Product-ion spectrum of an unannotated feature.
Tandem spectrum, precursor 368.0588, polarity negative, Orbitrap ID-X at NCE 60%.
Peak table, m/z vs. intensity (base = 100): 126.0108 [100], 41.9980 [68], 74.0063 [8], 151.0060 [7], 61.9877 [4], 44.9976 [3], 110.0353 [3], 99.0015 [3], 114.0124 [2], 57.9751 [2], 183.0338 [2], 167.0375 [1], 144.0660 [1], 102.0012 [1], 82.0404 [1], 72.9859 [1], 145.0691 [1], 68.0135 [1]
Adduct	[M+HCOO]-
Neutral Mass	323.0608
Precursor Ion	C14H15ClN5O3S-
Fragments	41.9980 CNO-
Diagnostic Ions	41.9980 = cyanate
Formula	C13H14ClN5OS
Rdbe	9
Groups	aniline nitrogen; urea; benzene ring; aryl chloride
Smiles	Cc1nnc(N2CC(NC(=O)Nc3cccc(Cl)c3)C2)s1
